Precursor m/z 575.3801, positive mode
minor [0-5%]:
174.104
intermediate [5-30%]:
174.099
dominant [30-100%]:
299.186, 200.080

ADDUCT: [2M+Na]+
FORMULA: C15H24N4O
FRAGMENTS: 200.080 C9H11N3NaO+
SMILES: O=C(NCc1cn2c(n1)CCCC2)NCC1CCCC1
NAME: 3-(cyclopentylmethyl)-1-({5H,6H,7H,8H-imidazo[1,2-a]pyridin-2-yl}methyl)urea
INSTRUMENT: Bruker timsTOF Pro 2
COLLISION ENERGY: 60 eV
CCS: 245.4
